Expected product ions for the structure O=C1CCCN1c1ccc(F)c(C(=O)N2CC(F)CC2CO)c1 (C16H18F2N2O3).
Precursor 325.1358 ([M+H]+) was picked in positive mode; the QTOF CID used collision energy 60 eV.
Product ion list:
83.0298(0.20),103.0546(0.19),109.0452(0.25) = C7H6F+,122.0405(0.51) = C7H5FN+,123.0477(0.25) = C7H6FN+,
130.0656(0.30) = C9H8N+,133.0451(0.13) = C9H6F+,135.0483(0.32) = C8H6FN+,150.0353(1.00) = C8H5FNO+,150.0716(0.14) = C9H9FN+,
178.0667(0.84) = C10H9FNO+,206.0618(0.30)
CCS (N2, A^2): 173.1
